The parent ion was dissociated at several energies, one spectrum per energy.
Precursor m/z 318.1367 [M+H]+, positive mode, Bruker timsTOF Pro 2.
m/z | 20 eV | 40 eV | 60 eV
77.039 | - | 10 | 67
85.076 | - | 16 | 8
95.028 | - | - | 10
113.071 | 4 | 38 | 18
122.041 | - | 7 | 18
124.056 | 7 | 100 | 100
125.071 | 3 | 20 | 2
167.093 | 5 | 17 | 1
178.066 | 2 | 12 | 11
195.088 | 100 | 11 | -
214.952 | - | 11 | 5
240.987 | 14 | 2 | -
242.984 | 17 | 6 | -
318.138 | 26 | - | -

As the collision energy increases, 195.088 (C8H11N4O2+) gives way to 124.056 (C7H7FN+) as the dominant ion.
FRAGMENTS: 195.088 C8H11N4O2+, 178.066 C10H9FNO+, 167.093 C7H11N4O+, 124.056 C7H7FN+, 122.041 C7H5FN+, 95.028 C6H4F+, 85.076 C4H9N2+, 77.039 C6H5+
FORMULA: C15H16FN5O2
SMILES: Cc1c(NC(=O)C2CC(=O)N(c3ccccc3F)C2)nnn1C
NAME: N-(1,5-dimethyl-1H-1,2,3-triazol-4-yl)-1-(2-fluorophenyl)-5-oxopyrrolidine-3-carboxamide
